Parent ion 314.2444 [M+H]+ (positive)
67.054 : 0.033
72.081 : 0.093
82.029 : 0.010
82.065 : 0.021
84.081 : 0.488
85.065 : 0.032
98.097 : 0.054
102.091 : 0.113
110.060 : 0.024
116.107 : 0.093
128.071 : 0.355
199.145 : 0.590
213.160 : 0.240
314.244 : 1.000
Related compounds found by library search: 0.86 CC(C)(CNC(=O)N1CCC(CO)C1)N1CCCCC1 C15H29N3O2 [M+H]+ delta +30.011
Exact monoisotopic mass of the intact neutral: 313.2365
Which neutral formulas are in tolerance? C16H31N3O3 (+1.9 ppm), C9H28FN9O2 (+6.8 ppm), C16H31F4N (-6.8 ppm), C14H30F3N3O (+9.7 ppm), C11H29F2N7O (-9.7 ppm); 6 CHNOPSFCl formulas within 10 ppm
Identify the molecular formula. C16H31N3O3
Annotation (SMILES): CC1CN(C(C)(C)CNC(=O)N2CCCC(O)C2)CC(C)O1
Instrument: Bruker timsTOF Pro 2
Collision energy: stepped 20/40/60 eV
Collision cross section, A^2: 175.9
